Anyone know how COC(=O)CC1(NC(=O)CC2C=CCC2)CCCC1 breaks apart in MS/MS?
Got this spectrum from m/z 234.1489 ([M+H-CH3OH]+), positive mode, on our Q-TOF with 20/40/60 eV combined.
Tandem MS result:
109.065;100, 84.081;57, 126.092;41, 81.070;25, 79.054;25, 67.054;12, 192.139;9, 234.151;8, 77.039;5
